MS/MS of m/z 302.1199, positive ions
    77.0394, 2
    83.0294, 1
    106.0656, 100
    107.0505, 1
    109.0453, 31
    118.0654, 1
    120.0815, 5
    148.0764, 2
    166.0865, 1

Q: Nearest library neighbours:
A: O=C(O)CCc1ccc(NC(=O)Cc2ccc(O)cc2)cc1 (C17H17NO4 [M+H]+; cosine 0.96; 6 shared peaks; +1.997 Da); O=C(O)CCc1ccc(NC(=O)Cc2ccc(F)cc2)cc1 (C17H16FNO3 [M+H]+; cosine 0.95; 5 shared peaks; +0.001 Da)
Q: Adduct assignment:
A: [M+H]+
Q: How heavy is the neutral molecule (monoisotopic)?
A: 301.1114
Q: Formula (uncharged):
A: C17H16FNO3
Q: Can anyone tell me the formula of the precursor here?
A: C17H17FNO3+
Q: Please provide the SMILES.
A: O=C(O)CCc1ccc(NC(=O)Cc2cccc(F)c2)cc1
Q: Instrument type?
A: Bruker timsTOF Pro 2
Q: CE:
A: 40 eV
Q: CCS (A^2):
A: 173.9
